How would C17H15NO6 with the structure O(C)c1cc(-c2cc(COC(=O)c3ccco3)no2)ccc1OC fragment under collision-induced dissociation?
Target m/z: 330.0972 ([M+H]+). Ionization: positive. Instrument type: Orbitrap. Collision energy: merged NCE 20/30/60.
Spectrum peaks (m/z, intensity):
81.033:3 95.013:100 103.054:5 117.057:3 129.057:5 130.065:4 132.044:13 146.060:11 147.068:5 148.052:8 159.068:8 160.039:10 165.055:7 175.063:39 190.086:56 218.081:30 236.092:4 286.108:6 330.097:32
